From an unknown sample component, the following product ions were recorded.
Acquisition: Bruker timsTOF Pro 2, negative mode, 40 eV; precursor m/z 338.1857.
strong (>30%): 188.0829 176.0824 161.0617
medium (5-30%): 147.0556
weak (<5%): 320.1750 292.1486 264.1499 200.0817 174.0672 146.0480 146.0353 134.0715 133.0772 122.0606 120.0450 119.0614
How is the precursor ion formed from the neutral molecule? [M-H]-
So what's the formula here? C20H25N3O2
Canonical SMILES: Cc1cc(C)c(CNc2cc(-c3ccoc3C)nn2CCO)cc1C
